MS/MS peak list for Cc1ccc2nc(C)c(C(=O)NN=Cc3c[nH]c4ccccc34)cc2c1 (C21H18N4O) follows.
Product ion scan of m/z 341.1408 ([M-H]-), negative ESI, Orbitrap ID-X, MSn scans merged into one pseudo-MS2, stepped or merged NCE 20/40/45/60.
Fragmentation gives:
MZ	Abund
41.9981	8
64.0066	3
65.0144	18
116.0505	21
141.0455	100
143.0612	51
341.1404	44
